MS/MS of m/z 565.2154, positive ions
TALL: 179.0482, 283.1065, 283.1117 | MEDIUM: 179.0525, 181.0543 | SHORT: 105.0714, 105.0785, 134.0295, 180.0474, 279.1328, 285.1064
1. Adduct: [2M+H]+
2. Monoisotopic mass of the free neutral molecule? 282.1038
3. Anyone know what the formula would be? C13H18N2O3S
4. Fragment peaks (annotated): 179.0482 C5H11N2O3S+; 105.0714 C8H9+
5. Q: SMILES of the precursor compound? CC(NC(=O)CN1CCCS1(=O)=O)c1ccccc1
6. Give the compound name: 2-(1,1-dioxo-1lambda6,2-thiazolidin-2-yl)-N-(1-phenylethyl)acetamide
7. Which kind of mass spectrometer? Bruker timsTOF Pro 2
8. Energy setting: 20 eV
